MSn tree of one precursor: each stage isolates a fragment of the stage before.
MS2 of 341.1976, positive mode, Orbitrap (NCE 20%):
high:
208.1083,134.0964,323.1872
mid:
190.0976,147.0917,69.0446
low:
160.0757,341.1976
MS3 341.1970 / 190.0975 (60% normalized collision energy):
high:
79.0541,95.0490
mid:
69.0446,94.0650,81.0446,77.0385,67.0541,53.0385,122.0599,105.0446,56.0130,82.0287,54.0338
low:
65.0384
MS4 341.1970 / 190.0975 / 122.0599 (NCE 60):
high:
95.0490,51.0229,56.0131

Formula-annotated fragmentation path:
C19H25N4O2+, minus C9H13NO gives C10H12N3O+, minus C3H4N2 gives C7H8NO+
Question: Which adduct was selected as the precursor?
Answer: [M+H]+
Question: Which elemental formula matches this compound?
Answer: C19H24N4O2
Question: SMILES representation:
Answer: C1(O)CC(Cn2cccn2)CC1NC(=O)N1CCCc2ccccc21
